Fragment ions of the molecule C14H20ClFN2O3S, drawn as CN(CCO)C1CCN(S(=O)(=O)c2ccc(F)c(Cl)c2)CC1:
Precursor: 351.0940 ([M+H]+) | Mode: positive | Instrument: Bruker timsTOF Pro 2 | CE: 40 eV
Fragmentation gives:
m/e,Relative,Annotation
82.065,0.06,C5H8N+
83.073,0.06,C5H9N+
128.991,0.60,
156.997,0.16,
192.953,1.00,C6H3ClFO2S+
221.979,0.18,C7H6ClFNO2S+
276.026,0.14,C11H12ClFNO2S+
Collision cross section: 178.6
